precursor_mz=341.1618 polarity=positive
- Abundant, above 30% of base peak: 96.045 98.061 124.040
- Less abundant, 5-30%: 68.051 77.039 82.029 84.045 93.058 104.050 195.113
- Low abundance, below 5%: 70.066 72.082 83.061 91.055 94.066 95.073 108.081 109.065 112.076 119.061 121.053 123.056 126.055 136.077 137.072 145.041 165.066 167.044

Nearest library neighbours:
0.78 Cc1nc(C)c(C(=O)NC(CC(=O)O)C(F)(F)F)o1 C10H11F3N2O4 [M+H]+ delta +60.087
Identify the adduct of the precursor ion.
[M+H]+
Anyone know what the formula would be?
C18H20N4O3
Peak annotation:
195.113 C10H15N2O2+, 124.040 C6H6NO2+, 98.061 C5H8NO+, 96.045 C5H6NO+, 84.045 C4H6NO+, 82.029 C4H4NO+, 77.039 C6H5+, 68.051 C4H6N+
Give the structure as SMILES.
Cc1nc(C)c(C(=O)NC(c2nc(-c3ccccc3)no2)C(C)C)o1
Instrument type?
Bruker timsTOF Pro 2
Energy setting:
60 eV
Collision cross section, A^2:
194.5
